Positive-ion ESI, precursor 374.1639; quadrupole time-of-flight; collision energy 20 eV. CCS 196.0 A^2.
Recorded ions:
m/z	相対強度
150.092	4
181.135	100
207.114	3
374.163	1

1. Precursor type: [M+H]+
2. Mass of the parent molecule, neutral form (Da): 373.1557
3. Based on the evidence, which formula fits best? C20H24ClN3O2
4. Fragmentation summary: 181.135 C10H17N2O+, 150.092 C9H12NO+
5. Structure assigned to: 3-(4-chloro-2,3-dihydro-1H-inden-1-yl)-1-[(4-methoxy-3,5-dimethylpyridin-2-yl)methyl]-1-methylurea
6. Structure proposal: COc1c(C)cnc(CN(C)C(=O)NC2CCc3c(Cl)cccc32)c1C
